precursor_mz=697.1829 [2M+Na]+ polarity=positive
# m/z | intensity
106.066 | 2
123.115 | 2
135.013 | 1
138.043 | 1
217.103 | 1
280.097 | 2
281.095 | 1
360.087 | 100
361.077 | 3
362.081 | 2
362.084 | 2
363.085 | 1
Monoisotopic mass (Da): 337.0959. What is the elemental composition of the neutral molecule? C14H18F3NO3S. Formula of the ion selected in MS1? C28H36F6N2NaO6S2+. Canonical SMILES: CC(C)N(C(=O)C(C)S(C)(=O)=O)c1cccc(C(F)(F)F)c1. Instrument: Bruker timsTOF Pro 2. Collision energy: 60 eV. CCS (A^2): 256.8.
